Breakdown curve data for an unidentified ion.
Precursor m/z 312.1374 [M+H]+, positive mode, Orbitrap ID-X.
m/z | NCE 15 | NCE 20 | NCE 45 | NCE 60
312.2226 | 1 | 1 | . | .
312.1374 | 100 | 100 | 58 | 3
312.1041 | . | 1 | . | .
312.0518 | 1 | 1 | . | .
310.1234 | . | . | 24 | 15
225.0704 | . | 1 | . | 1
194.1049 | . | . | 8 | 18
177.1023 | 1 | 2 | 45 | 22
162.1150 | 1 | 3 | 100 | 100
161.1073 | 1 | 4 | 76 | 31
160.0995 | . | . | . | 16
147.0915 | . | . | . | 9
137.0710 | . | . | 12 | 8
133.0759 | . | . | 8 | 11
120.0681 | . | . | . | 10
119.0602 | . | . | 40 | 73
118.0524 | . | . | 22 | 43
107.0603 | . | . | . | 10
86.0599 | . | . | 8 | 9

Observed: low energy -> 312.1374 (C14H22N3O3S+) base peak; high energy -> 162.1150 (C10H14N2+) base peak.
fragments	162.1150 C10H14N2+, 161.1073 C10H13N2+, 160.0995 C10H12N2+, 133.0759 C8H9N2+, 120.0681 C7H8N2+, 119.0602 C7H7N2+, 118.0524 C7H6N2+, 107.0603 C6H7N2+
formula	C14H21N3O3S
smiles	Nc1cc(S(=O)(=O)N2CCOCC2)ccc1N1CCCC1
